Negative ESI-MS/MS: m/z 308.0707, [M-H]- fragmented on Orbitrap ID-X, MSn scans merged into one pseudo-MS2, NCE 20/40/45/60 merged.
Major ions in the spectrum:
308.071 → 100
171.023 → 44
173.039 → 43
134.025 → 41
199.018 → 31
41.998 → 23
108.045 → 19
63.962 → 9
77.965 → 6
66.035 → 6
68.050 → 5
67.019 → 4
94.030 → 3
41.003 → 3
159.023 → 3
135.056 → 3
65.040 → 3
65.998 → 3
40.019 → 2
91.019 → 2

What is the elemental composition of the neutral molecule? C13H15N3O4S
Inferred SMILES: CC1=NS(=O)(=O)NC(C)=C1CC(=O)Nc1cccc(O)c1
